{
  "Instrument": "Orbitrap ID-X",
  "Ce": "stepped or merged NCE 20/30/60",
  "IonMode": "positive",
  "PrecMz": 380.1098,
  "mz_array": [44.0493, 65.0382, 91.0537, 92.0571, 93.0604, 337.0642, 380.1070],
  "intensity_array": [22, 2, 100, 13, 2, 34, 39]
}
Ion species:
[M+H-H2O]+
Molecule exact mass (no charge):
397.1130
Elemental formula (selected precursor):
C17H22N3O3S2+
Assigned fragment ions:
91.0537 C7H7+; 44.0493 C2H6N+
Calculated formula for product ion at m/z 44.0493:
C2H6N+
The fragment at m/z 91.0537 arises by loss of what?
C10H15N3O3S2
Identify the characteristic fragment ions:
91.0537 = benzyl/tropylium
Anyone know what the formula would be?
C17H23N3O4S2
What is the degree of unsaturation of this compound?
8
Functional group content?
amide; benzene ring
Identity:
N-[5-(ethylsulfonyl)-1,3,4-thiadiazol-2-yl]-2-[5-methyl-2-(propan-2-yl)phenoxy]propanamide
Connectivity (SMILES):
CCS(=O)(=O)c1nnc(NC(=O)C(C)Oc2cc(C)ccc2C(C)C)s1
